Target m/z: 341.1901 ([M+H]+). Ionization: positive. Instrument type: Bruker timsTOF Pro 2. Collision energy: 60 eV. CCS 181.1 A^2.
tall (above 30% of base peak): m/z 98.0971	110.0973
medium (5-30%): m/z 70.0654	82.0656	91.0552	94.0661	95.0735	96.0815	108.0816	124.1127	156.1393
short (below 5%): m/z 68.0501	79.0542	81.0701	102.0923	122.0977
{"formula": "C17H28N2O3S", "smiles": "Cc1cccc(S(=O)(=O)N(C)CC2CCN(CC(C)O)CC2)c1"}
